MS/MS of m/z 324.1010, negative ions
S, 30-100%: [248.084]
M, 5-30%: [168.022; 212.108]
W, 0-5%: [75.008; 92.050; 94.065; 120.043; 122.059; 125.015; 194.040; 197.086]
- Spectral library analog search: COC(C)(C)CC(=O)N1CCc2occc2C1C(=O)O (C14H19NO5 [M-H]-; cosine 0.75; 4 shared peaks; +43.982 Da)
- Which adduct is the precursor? [M-H]-
- Which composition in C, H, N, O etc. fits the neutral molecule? C16H20ClNO4
- Precursor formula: C16H19ClNO4-
- Predicted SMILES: COCC1(C(=O)O)CCN(C(=O)c2ccc(C)c(Cl)c2)CC1
- Identity: 1-(3-chloro-4-methylbenzoyl)-4-(methoxymethyl)piperidine-4-carboxylic acid
- Which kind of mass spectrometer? Bruker timsTOF Pro 2
- Collision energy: 40 eV
- Collision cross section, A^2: 195.7
